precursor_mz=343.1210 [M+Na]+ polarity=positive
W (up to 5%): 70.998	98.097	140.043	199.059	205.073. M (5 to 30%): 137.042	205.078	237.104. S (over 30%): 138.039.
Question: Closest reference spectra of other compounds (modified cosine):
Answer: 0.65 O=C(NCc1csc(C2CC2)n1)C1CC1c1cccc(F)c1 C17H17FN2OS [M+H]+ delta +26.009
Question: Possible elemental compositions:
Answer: C12H18F6N2O (-1.7 ppm), C15H20N4O2S (+3.4 ppm), C12H24ClF3N2S (+5.3 ppm), C17H18F2N2O2 (-5.8 ppm), C11H24Cl2F2N4 (-8.8 ppm); 47 CHNOPSFCl formulas within 10 ppm
Question: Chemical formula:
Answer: C15H20N4O2S
Question: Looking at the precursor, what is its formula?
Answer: C15H20N4NaO2S+
Question: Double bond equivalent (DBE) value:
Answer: 8
Question: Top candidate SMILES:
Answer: Cc1noc(C2CC(OC)CN2Cc2csc(C3CC3)n2)n1
Question: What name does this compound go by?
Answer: 5-[(2R,4R)-1-[(2-cyclopropyl-1,3-thiazol-4-yl)methyl]-4-methoxypyrrolidin-2-yl]-3-methyl-1,2,4-oxadiazole
Question: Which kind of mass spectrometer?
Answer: Bruker timsTOF Pro 2
Question: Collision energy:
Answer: 40 eV
Question: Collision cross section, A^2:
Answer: 179.1
